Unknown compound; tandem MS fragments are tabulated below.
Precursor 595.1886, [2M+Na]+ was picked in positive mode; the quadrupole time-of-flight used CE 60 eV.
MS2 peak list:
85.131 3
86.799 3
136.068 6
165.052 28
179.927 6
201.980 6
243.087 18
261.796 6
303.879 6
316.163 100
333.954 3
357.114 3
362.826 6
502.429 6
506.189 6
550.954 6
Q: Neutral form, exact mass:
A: 286.0987
Q: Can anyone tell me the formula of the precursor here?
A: C24H36N4NaO8S2+
Q: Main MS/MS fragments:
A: 136.068 C4H12N2OS+
Q: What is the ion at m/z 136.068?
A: C4H12N2OS+
Q: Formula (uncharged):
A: C12H18N2O4S
Q: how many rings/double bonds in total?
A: 5
Q: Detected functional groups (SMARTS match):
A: amide, methoxy, sulfonamide, benzene ring
Q: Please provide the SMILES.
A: S(=O)(=O)(NC(C(N)=O)C(C)C)c1ccc(OC)cc1
